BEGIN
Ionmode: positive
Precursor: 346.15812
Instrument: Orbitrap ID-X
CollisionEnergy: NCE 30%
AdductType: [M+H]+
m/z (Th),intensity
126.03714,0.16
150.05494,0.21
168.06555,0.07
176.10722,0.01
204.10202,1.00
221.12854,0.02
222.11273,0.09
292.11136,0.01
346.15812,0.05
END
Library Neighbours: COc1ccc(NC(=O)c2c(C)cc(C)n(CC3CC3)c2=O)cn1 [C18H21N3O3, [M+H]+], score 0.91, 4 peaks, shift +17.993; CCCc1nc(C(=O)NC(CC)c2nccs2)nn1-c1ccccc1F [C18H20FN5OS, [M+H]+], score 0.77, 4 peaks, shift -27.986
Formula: C18H23N3O2S
Fragments: 204.10202 C12H14NO2+, 150.05494 C8H8NO2+, 126.03714 C6H8NS+
Smiles: Cc1nc(CCNC(=O)c2c(C)cc(C)n(CC3CC3)c2=O)cs1
